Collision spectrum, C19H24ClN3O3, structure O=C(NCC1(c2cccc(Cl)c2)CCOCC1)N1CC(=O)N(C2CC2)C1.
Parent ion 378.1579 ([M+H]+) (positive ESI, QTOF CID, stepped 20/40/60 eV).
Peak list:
#m/z (Th),Abund (%)
70.066,37
99.092,4
125.016,32
127.055,5
127.087,100
128.063,7
129.071,3
130.078,4
141.070,3
156.094,5
163.032,20
165.047,7
191.063,14
209.074,6
252.079,12
309.101,96
378.158,16
Ion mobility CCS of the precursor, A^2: 193.5
